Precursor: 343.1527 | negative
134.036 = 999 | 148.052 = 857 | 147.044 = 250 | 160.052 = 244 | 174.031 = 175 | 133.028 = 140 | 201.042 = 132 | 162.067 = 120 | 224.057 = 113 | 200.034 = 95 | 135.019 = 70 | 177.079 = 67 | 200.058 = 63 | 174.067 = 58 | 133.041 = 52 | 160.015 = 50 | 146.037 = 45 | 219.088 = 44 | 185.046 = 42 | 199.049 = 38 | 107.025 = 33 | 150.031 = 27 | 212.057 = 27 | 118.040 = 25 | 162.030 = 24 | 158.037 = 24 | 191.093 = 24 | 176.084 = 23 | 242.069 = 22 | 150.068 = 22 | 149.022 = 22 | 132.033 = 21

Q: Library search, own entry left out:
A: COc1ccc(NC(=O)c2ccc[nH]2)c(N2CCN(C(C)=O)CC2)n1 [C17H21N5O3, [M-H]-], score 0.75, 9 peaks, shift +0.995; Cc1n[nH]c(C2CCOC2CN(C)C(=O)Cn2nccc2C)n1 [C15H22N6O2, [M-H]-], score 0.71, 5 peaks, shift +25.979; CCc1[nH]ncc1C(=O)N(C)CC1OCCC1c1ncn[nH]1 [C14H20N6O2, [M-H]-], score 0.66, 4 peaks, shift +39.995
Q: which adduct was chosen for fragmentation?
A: [M-H]-
Q: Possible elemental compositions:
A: C16H20N6O3 (+0.8 ppm), C16H28N2O2S2 (+2.2 ppm), C15H24N2O7 (+4.7 ppm), C10H22F2N6O5 (-5.8 ppm), C20H24O5 (-7.0 ppm); 58 CHNOPSFCl formulas within 10 ppm
Q: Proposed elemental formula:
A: C16H20N6O3
Q: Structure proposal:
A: COc1ccc(NC(=O)c2cc[nH]n2)c(N2CCN(C(C)=O)CC2)n1
Q: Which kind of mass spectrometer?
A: Bruker timsTOF Pro 2
Q: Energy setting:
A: 60 eV
Q: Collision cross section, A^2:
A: 183.4
